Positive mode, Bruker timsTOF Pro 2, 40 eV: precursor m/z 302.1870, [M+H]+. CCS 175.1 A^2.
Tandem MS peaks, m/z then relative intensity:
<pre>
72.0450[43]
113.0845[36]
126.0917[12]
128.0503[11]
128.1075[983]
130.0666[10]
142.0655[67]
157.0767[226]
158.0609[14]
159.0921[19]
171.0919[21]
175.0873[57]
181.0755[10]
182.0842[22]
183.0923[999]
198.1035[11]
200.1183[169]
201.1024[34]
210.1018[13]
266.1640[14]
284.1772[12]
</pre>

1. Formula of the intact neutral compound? C17H23N3O2
2. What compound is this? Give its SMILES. N(CCNc1nc2ccccc2cc1CO)C(=O)C(C)(C)C
